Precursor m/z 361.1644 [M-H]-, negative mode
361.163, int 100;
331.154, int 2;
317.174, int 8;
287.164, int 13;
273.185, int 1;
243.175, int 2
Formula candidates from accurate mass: C11H25F3N6O2S (+1.4 ppm), C18H28F2O3S (-2.9 ppm), C20H26O6 (-3.5 ppm); 33 CHNOPSFCl formulas within 5 ppm. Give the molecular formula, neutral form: C20H26O6. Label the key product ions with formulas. 317.174 C19H25O4-; 287.164 C18H23O3-. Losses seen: CO2 (carbon dioxide) to 317.174. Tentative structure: CC1CCC23COC(=O)C2=CC(O)CC3C1(C)CCC1=CC(=O)OC1O. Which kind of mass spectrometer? Orbitrap ID-X. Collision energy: NCE 20%.
